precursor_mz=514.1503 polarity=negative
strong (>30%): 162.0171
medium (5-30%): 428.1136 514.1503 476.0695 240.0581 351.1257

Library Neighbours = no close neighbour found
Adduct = [M-H]-
Formula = C27H25ClF3N3O2
Fragments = 351.1257 C21H20ClN2O-; 162.0171 C6H3F3NO-
Smiles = CC(NC(=O)C(C)(C)Oc1ccc(C(F)(F)F)cn1)C(Cc1ccc(Cl)cc1)c1cccc(C#N)c1
Instrument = Orbitrap ID-X
Collision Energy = NCE 15
